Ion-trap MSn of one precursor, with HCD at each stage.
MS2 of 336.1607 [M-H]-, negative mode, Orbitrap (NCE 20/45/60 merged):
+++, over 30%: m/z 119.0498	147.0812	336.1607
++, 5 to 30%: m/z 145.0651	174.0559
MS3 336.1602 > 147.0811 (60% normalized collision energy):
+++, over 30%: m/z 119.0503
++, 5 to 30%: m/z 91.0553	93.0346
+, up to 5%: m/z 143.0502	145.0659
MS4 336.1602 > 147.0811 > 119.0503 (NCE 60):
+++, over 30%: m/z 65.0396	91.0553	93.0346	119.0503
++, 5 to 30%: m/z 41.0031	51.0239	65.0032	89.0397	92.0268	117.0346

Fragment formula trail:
C21H22NO3- -(C11H11NO2)-> C10H11O- -(C2H4)-> C8H7O-
Deduce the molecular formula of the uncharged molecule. C21H23NO3. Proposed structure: COc1cccc(C2(NC(=O)C3CCCc4c(O)cccc43)CC2)c1.
